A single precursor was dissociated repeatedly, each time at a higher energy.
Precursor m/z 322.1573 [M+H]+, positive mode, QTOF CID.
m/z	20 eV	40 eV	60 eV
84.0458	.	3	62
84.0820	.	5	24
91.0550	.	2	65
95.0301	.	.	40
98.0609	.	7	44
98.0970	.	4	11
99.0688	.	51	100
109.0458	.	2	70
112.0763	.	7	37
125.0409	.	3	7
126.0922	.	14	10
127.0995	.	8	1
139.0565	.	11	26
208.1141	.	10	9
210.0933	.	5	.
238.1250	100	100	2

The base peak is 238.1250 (C13H17FNO2+) when the collision energy is low and 99.0688 (C5H9NO+) when it is high.
FORMULA	C16H20FN3O3
SMILES	c1(F)ccccc1OCCN1CCOC(C)C1c1nc(C)no1
